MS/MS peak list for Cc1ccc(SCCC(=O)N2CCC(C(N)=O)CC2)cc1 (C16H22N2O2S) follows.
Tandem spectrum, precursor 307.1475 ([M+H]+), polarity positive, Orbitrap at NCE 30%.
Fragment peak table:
129.1018[100] C6H13N2O+, 112.0753[84] C6H10NO+, 179.0523[31] C10H11OS+, 151.0572[27] C9H11S+, 137.0416[26] C8H9S+, 183.1127[23] C9H15N2O2+, 307.1478[8] C16H23N2O2S+, 123.0259[5] C7H7S+, 215.0847[5] C9H15N2O2S+, 84.0804[4] C5H10N+
